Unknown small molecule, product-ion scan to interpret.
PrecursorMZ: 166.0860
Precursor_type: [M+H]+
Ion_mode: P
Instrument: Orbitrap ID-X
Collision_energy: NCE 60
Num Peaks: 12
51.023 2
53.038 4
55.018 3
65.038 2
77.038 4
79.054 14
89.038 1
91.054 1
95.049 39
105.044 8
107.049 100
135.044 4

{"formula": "C9H11NO2", "smiles": "CNCc1ccc(C(=O)O)cc1"}
